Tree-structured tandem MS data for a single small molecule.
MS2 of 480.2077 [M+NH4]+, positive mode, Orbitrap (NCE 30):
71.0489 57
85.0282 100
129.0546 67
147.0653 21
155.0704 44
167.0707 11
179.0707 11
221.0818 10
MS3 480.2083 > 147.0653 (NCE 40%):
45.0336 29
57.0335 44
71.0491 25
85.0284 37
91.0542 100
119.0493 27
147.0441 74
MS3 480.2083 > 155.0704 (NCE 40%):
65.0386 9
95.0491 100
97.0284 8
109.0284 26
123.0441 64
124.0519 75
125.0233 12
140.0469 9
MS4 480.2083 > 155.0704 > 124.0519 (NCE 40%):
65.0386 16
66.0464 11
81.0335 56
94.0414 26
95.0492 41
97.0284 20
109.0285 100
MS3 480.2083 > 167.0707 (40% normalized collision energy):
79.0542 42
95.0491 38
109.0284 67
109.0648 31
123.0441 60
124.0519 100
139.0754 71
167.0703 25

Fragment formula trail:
C20H34NO12+ -(C14H23NO8)-> C6H11O4+
C20H34NO12+ -(C12H23NO9)-> C8H11O3+ -(CH3O)-> C7H8O2+
C20H34NO12+ -(C11H23NO9)-> C9H11O3+
FORMULA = C20H30O12
CLASS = Carbohydrates and carbohydrate conjugates
SMILES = COc1ccc(OC2OC(COC3OC(C)C(O)C(O)C3O)C(O)C(O)C2O)cc1OC
